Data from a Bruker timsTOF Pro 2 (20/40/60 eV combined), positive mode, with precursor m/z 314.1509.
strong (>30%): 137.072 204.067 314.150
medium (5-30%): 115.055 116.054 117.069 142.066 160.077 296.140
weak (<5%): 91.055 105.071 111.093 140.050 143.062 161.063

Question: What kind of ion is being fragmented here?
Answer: [M+H]+
Question: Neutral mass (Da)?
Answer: 313.1426
Question: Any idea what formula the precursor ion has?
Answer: C17H20N3O3+
Question: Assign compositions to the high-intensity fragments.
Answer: 204.067 C11H10NO3+; 142.066 C10H8N+; 137.072 C7H9N2O+
Question: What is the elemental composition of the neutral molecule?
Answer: C17H19N3O3
Question: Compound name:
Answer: 2-(1,3,5-trimethyl-1H-pyrazole-4-carbonyl)-1,2,3,4-tetrahydroisoquinoline-8-carboxylic acid
Question: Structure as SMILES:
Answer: Cc1nn(C)c(C)c1C(=O)N1CCc2cccc(C(=O)O)c2C1
